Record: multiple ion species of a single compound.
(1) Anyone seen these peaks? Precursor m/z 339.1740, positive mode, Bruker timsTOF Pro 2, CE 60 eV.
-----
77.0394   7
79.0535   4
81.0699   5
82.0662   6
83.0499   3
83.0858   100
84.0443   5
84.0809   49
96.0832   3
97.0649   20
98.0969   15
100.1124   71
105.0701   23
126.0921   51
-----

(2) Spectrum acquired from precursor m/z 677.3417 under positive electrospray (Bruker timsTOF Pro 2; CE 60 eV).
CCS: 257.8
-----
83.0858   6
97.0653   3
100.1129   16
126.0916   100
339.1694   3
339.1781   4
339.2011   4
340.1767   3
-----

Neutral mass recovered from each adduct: 338.1667 from 339.1740 as [M+H]+; 338.1672 from 677.3417 as [2M+H]+.
formula: C17H26N2O3S
fragments: from the [2M+H]+ precursor, 126.0916 C7H12NO+; 100.1129 C6H14N+; 83.0858 C6H11+
smiles: CC1CCN(C(=O)NCCS(=O)(=O)CCc2ccccc2)CC1
